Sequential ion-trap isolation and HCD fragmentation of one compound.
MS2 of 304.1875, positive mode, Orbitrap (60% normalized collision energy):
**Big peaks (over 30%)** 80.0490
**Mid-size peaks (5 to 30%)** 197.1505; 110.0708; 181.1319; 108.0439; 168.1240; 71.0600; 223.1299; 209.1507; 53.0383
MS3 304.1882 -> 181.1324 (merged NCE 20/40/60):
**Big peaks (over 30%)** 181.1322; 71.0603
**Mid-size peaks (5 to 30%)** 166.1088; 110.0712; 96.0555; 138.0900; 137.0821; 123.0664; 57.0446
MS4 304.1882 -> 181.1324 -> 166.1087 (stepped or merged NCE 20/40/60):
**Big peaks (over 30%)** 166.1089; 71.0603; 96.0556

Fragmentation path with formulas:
C14H22N7O+ -(C6H7N2O)-> C8H15N5+ -(CH3)-> C7H12N5+
adduct	[M+H]+
formula	C14H21N7O
smiles	n1c(CNC(=O)Cn2cccc2)nc(N(C)C)nc1N(C)C
